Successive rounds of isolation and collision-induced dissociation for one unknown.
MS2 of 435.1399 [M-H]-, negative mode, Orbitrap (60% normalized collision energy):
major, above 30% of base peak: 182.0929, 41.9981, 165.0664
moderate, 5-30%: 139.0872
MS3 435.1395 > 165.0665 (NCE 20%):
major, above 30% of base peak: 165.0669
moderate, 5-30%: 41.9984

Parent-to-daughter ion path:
C19H18F3N6O3- -(C11H9F3N4O)-> C8H9N2O2-
Q: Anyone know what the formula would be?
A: C19H19F3N6O3
Q: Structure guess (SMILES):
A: O=C(NCC1CCCC12NC(=O)NC2=O)Nc1ccn(-c2cccc(C(F)(F)F)c2)n1
